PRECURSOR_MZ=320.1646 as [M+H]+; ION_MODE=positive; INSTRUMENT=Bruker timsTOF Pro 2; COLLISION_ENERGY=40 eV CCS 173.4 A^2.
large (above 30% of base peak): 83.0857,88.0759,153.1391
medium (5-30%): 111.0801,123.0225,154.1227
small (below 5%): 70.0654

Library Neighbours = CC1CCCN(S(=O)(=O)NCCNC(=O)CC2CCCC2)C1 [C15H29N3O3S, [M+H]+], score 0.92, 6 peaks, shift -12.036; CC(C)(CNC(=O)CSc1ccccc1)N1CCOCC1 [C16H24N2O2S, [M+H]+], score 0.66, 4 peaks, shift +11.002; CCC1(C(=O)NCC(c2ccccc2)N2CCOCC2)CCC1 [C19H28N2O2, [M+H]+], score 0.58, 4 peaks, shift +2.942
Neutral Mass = 319.1566
Formula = C13H25N3O4S
Fragments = 153.1391 C9H17N2+; 88.0759 C4H10NO+; 83.0857 C6H11+
Smiles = O1CCN(S(=O)(=O)NCCNC(=O)CC2CCCC2)CC1
